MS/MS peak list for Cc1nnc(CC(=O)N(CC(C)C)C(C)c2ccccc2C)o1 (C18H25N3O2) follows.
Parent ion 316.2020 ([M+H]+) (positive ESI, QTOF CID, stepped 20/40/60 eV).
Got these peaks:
- LARGE: 119.0859 / 198.1244 / 91.0548
- MEDIUM: 117.0706 / 124.0508 / 103.0542 / 104.0620 / 99.0553
Ion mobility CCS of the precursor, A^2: 259.9
